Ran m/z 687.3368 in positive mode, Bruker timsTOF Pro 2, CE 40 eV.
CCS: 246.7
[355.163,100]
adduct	[2M+Na]+
formula	C18H24N2O4
